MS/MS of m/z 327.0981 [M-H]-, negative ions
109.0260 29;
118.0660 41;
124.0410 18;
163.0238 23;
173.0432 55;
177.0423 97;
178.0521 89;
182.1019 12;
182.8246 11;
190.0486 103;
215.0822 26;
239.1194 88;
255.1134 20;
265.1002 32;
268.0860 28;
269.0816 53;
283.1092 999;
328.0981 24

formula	C17H16N2O5
fragments	283.1092 C16H15N2O3-, 265.1002 C16H13N2O2-, 239.1194 C15H15N2O-, 178.0521 C9H8NO3-, 177.0423 C9H7NO3-, 118.0660 C8H8N-
groups	carboxylic acid; amide; lactam; benzene ring; furan
smiles	CN(C(=O)c1ccc(C(=O)O)o1)C1CCN(c2ccccc2)C1=O
name	5-[methyl(2-oxo-1-phenylpyrrolidin-3-yl)carbamoyl]furan-2-carboxylic acid
instrument	Bruker timsTOF Pro 2
collision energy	20 eV
ccs	248.6
